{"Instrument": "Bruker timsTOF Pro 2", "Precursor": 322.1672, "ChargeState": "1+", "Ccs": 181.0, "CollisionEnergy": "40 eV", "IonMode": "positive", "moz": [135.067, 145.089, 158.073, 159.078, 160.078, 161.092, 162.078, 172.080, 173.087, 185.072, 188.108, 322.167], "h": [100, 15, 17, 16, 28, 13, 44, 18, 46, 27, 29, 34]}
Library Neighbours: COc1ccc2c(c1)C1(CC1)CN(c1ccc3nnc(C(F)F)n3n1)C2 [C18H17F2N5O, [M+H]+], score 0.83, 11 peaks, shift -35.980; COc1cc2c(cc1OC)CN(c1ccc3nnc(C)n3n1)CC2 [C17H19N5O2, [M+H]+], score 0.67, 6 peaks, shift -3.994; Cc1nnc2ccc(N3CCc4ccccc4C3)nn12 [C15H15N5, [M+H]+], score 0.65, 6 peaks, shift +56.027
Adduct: [M+H]+
Formula: C18H19N5O
Fragments: 188.108 C12H14NO+; 162.078 C7H8N5+; 160.078 C10H10NO+; 145.089 C10H11N+; 135.067 C6H7N4+
Groups: methoxy; benzene ring
Smiles: COc1ccc2c(c1)C1(CC1)CN(c1ccc3nnc(C)n3n1)C2
